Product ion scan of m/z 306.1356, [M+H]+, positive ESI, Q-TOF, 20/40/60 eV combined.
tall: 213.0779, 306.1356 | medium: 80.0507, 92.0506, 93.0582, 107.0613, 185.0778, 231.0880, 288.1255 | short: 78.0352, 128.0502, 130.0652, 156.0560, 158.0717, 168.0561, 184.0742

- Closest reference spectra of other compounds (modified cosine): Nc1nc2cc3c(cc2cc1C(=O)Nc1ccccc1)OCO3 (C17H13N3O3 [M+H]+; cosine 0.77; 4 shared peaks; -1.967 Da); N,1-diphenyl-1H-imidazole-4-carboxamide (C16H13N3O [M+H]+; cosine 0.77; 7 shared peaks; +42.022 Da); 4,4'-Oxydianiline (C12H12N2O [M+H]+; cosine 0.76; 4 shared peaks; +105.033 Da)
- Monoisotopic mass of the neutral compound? 305.1277
- Formula: C17H15N5O
- Which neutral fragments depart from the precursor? H2O (water) to 288.1255
- Molecular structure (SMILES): O=C(Nc1ccccc1)c1ccc(NCc2ccncc2)nn1
